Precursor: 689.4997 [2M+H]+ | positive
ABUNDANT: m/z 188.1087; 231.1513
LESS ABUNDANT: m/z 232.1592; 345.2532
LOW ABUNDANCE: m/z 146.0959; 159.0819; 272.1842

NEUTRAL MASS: 344.2464
FORMULA: C21H32N2O2
PRECURSOR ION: C42H65N4O4+
FRAGMENTS: 345.2532 C21H33N2O2+; 232.1592 C14H20N2O+; 231.1513 C14H19N2O+; 188.1087 C12H14NO+; 159.0819 C11H11O+; 146.0959 C10H12N+
RDBE: 7
SMILES: c1cc(CNC2CC(C)(C)OC(C)(C)C2)ccc1CN1CCCC1=O
INSTRUMENT: Bruker timsTOF Pro 2
COLLISION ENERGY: 60 eV
CCS: 261.7
